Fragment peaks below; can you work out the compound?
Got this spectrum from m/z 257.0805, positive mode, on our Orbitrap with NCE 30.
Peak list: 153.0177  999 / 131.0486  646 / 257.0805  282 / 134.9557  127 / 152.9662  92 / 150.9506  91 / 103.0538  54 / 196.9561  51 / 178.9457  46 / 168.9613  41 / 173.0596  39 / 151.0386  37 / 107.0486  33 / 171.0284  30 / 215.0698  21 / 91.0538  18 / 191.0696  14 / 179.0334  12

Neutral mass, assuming [M+H]+: 257.0805 - 1.0073 = 256.0732 Da.
A 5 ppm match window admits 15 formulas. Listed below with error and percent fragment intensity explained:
C13H14F2OS -0.5 ppm, 78%
C15H12O4 -1.3 ppm, 80%
C6H14FN4O4P -1.7 ppm, 80%
C10H13ClN4O2 +2.0 ppm, 80%
Result: C15H12O4 (-1.3 ppm, RDBE 10). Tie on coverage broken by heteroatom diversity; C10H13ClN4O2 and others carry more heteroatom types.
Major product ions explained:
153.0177 C7H5O4+, loss of C8H8
151.0386 C8H7O3+, loss of C7H6O
131.0486 C9H7O+, loss of C6H6O3
103.0538 C8H7+, loss of C7H6O4
The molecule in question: Pinocembrin chalcone (C15H12O4), SMILES O=C(C=Cc1ccccc1)c1c(O)cc(O)cc1O.
Classify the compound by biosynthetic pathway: Shikimates and Phenylpropanoids; Flavonoids; Chalcones
Found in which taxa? Populus szechuanica, Populus laurifolia, Piper lanceifolium, Helichrysum acutatum and 19 more
